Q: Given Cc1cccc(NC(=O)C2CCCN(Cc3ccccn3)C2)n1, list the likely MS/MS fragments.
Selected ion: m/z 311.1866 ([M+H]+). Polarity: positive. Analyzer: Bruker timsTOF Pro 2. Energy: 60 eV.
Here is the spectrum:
92.050/1000  109.076/178  65.039/122  121.077/113  106.066/94  130.066/53  117.057/45  82.065/41  94.064/41  175.087/36  135.056/34  78.034/31  135.092/30  185.107/28  83.073/27  80.050/26  175.124/26  147.091/24  133.077/23
